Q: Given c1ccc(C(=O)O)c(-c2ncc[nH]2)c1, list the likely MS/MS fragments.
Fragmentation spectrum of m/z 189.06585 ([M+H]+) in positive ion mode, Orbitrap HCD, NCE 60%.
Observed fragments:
<pre>
40.01812 0.06
89.03832 0.17
92.04928 0.22
102.03369 0.13
116.04922 0.91
120.04425 0.23
130.02867 0.11
130.03986 0.40
134.05982 0.15
142.05245 0.29
143.06027 1.00
171.05533 0.87
</pre>
